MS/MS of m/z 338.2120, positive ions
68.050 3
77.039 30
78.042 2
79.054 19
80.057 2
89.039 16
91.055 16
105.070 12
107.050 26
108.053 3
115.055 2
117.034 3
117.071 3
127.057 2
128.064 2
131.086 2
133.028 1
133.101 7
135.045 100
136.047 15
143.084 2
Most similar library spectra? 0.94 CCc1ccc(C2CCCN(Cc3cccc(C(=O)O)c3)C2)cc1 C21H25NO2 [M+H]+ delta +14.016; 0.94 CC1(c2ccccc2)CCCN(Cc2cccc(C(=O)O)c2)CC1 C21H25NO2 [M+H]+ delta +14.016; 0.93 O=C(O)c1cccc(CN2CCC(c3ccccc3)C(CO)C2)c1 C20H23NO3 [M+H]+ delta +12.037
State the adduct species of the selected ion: [M+H]+
Possible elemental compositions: C22H27NO2 (+1.6 ppm), C14H31N3O4S (+3.5 ppm), C17H28ClN5 (+4.2 ppm), C15H24FN7O (+6.2 ppm), C17H25F2N5 (-9.1 ppm); 23 CHNOPSFCl formulas within 10 ppm
Formula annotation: C22H27NO2
Fragment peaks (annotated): 135.045 C8H7O2+; 107.050 C7H7O+; 77.039 C6H5+
Please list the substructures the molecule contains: carboxylic acid, tertiary amine, benzene ring, pyrrolidine
Structure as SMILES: OC(=O)c1cccc(CN2CCC(Cc3ccc(C(C)C)cc3)C2)c1
Instrument: Bruker timsTOF Pro 2
CE: 60 eV
Collision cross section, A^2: 178.3
